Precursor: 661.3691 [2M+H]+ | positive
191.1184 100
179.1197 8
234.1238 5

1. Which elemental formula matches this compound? C16H22N6O2
2. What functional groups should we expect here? urea, pyridine, morpholine, pyrazole
3. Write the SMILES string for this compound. CC1CN(c2ccc(CNC(=O)NCc3cc[nH]n3)cn2)CCO1
4. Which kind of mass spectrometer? Bruker timsTOF Pro 2
5. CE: 60 eV
6. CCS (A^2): 243.3
